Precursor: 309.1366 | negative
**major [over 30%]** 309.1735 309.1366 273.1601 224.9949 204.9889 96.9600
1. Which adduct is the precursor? [M+Cl]-
2. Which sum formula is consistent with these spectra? C16H22N2O2
3. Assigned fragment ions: 273.1601 C16H21N2O2-
4. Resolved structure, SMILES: CCc1cc(NC(=O)C2(C)CCC(=O)NC2)ccc1C
5. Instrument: Orbitrap ID-X
6. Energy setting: stepped or merged NCE 15/20/60
